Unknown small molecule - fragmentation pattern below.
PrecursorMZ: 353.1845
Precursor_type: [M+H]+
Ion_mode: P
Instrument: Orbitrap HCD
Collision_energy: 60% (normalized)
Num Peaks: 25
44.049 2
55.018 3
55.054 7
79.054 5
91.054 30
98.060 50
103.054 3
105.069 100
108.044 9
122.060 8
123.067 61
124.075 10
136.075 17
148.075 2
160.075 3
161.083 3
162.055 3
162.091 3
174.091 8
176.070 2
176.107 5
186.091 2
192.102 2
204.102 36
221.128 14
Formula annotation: C21H24N2O3. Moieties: amide, lactam, methoxy, benzene ring. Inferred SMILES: COc1ccc(N2CC(CNC(=O)CCc3ccccc3)CC2=O)cc1.
